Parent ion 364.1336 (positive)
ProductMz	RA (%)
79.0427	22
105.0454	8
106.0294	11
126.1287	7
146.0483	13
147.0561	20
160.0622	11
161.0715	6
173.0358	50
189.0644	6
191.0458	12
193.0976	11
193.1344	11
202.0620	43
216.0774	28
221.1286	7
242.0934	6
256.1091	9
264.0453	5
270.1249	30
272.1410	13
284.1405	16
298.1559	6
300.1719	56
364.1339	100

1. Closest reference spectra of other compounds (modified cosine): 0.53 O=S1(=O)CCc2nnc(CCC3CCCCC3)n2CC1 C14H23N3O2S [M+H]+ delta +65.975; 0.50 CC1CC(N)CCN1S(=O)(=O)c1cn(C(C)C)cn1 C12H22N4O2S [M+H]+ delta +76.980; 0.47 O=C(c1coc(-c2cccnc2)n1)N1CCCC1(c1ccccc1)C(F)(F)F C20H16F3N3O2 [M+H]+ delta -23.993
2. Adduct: [M+H]+
3. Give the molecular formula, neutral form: C17H21N3O4S
4. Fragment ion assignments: 300.1719 C17H22N3O2+, 270.1249 C15H16N3O2+, 216.0774 C11H10N3O2+, 202.0620 C10H8N3O2+, 173.0358 C9H5N2O2+
5. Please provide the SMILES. S1(=O)(=O)CCN(C(=O)c2coc(-c3cccnc3)n2)CC1(CC)CC
6. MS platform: Bruker timsTOF Pro 2
7. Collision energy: 40 eV
8. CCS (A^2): 197.1
